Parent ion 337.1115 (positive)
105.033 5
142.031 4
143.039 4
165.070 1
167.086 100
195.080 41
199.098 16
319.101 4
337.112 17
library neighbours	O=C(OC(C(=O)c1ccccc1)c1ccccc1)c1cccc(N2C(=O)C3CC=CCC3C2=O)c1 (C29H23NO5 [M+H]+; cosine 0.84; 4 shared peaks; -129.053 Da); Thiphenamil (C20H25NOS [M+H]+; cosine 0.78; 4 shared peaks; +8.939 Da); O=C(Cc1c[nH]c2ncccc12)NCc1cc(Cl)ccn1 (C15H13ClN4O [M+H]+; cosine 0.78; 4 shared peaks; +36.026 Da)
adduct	[M+H]+
neutral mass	336.1045
candidate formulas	C9H20Cl2F2N6O (-0.4 ppm), C18H16N4OS (-0.8 ppm), C10H18ClFN8S (-1.6 ppm), C13H20O10 (-4.2 ppm), C9H16F4N4O5 (-4.3 ppm); 38 CHNOPSFCl formulas within 5 ppm
formula	C18H16N4OS
fragments	195.080 C14H11O+, 167.086 C13H11+, 105.033 C7H5O+
rdbe	13
smiles	Nc1cc(N)nc(SC(C(=O)c2ccccc2)c2ccccc2)n1
instrument	Orbitrap ID-X
collision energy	30% (normalized)
